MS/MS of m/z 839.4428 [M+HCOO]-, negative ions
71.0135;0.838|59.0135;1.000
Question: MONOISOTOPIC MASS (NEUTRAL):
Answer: 794.4453
Question: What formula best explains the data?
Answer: C42H66O14
Question: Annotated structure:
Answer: CC1OC(OC2CCC3(C)C(CCC4(C)C3CC=C3C5CC(C)(C)CCC5(C(=O)OC5OC(CO)C(O)C(O)C5O)CCC34C(=O)O)C2(C)C)C(O)C(O)C1O
Question: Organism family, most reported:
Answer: Rubiaceae
Question: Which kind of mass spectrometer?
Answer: Orbitrap ID-X
Question: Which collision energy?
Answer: NCE 60%
